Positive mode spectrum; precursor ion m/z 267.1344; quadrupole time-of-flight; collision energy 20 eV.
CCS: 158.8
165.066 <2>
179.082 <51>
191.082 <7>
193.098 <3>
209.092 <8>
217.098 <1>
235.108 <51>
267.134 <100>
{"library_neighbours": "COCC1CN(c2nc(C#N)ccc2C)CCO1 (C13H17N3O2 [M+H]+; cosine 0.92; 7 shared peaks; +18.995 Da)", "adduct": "[M+H]+", "formula": "C13H18N2O4", "groups": "ester; methoxy; pyridine; morpholine", "smiles": "COCC1CN(c2ccc(C(=O)OC)cn2)CCO1", "name": "methyl 6-[2-(methoxymethyl)morpholin-4-yl]pyridine-3-carboxylate"}
